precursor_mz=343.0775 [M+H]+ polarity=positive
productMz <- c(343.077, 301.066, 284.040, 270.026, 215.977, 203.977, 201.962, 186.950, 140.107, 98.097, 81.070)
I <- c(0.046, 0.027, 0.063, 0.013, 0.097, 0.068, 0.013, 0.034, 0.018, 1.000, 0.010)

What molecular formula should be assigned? C13H19BrN4O2. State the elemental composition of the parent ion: C13H20BrN4O2+. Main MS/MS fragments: 284.040 C11H15BrN3O+, 215.977 C6H7BrN3O+, 203.977 C5H7BrN3O+, 186.950 C5H4BrN2O+, 98.097 C6H12N+. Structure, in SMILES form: COc1nc(NCC2CCN(C(C)=O)CC2)ncc1Br. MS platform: Bruker timsTOF Pro 2. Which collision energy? 40 eV. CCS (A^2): 169.2.
